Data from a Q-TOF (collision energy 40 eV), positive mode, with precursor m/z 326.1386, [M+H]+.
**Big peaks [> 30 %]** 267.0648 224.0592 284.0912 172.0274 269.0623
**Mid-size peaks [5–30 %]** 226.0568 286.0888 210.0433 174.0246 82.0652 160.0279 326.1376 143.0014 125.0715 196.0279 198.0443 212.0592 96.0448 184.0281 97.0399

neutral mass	325.1306
formula	C14H20ClN5O2
fragments	284.0912 C11H15ClN5O2+, 267.0648 C11H12ClN4O2+, 224.0592 C10H11ClN3O+, 210.0433 C9H9ClN3O+, 172.0274 C6H7ClN3O+
groups	methoxy, urea, piperidine, pyrimidine, aryl chloride
smiles	COc1ncc(Cl)c(N2CCC3C(C2)NC(=O)N3C(C)C)n1
